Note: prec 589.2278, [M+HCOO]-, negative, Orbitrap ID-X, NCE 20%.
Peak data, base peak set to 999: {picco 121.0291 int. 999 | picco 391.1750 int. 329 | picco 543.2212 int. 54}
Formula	C29H36O10
Smiles	CC(=O)OC12COC1CC(O)C1(C)C(=O)C(O)C3=C(C)C(O)CC(O)(C(OC(=O)c4ccccc4)C21)C3(C)C
Name	10-Deacetylbaccatin III
